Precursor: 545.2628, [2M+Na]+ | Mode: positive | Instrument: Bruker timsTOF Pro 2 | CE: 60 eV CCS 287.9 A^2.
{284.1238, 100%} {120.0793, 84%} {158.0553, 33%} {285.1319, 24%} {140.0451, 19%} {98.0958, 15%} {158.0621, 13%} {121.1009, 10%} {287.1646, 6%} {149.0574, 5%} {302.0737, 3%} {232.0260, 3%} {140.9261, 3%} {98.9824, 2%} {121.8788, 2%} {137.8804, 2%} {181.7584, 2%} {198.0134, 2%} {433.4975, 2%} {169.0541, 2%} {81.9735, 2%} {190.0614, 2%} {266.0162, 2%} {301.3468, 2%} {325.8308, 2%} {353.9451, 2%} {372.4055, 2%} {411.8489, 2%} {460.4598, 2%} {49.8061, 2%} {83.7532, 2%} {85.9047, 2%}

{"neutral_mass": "261.1365", "formula": "C15H19NO3", "fragments": "284.1238 C15H19NNaO3+; 149.0574 C7H10NaO2+; 140.0451 C8H7NNa+; 120.0793 C6H11NNa+; 98.0958 C6H12N+", "smiles": "Cc1ccccc1C(=O)NC1(C(=O)O)CCCCC1"}
